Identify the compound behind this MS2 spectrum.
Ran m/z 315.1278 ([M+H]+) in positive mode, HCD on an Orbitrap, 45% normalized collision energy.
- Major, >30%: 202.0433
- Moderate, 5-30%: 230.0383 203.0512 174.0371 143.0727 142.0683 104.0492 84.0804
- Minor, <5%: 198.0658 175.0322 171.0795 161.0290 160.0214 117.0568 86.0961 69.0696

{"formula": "C16H18N4OS", "smiles": "O=C(CSc1ccc(-c2ccncc2)nn1)N1CCCCC1"}
